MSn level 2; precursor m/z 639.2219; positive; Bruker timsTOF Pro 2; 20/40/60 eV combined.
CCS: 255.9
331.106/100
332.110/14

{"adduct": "[2M+Na]+", "formula": "C18H16N2O3", "precursor_ion": "C36H32N4NaO6+", "fragments": "331.106 C18H16N2NaO3+"}
